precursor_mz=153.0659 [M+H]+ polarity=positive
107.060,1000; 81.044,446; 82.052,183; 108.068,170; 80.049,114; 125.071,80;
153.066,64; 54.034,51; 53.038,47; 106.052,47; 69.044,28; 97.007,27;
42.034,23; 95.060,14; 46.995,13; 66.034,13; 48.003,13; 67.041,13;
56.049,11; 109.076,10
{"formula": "C7H8N2O2", "smiles": "O=C(O)C1CCc2nccn21", "instrument": "Orbitrap ID-X", "collision_energy": "NCE 60%"}
